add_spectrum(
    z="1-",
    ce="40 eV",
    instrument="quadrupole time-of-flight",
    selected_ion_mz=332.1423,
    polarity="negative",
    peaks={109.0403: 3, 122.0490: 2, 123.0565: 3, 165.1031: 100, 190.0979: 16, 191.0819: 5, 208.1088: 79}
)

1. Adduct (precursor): [M-H]-
2. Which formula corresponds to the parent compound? C17H20FN3O3
3. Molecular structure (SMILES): Cc1nc(C(C)(C)C)[nH]c(=O)c1C(=O)NCc1ccc(O)c(F)c1
